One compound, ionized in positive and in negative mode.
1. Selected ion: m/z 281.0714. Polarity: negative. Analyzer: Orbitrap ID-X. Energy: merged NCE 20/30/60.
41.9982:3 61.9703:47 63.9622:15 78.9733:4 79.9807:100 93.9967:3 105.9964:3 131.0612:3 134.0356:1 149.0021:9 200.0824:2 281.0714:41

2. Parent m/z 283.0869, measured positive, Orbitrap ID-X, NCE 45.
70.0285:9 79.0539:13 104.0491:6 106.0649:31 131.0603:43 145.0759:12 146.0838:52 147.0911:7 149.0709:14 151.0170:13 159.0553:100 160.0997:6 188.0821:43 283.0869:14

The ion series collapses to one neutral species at 282.0787 from 281.0714 as [M-H]-, 282.0796 from 283.0869 as [M+H]+.
MolecularFormula:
C11H14N4O3S
Product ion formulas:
from the [M+H]+ precursor, 188.0821 C10H10N3O+, 159.0553 C9H7N2O+, 151.0170 C3H7N2O3S+, 131.0603 C8H7N2+, 70.0285 C3H4NO+
Translate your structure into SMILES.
Cc1c(C(=O)NCCS(N)(=O)=O)ccc2cncn12
